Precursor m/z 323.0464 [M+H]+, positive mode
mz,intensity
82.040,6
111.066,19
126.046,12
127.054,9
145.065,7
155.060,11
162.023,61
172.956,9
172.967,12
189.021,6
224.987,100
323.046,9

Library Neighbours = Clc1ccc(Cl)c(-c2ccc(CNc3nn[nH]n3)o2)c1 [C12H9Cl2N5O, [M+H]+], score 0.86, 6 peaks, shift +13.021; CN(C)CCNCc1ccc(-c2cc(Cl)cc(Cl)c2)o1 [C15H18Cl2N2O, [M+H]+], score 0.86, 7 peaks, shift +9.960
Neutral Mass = 322.0388
Formula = C14H12Cl2N4O
Fragments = 224.987 C11H7Cl2O+, 162.023 C10H7Cl+, 111.066 C4H7N4+
Smiles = Cc1nc(NCc2ccc(-c3cc(Cl)cc(Cl)c3)o2)n[nH]1
Instrument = Orbitrap ID-X, MSn scans merged into one pseudo-MS2
Collision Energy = NCE 15/20/40/60 merged
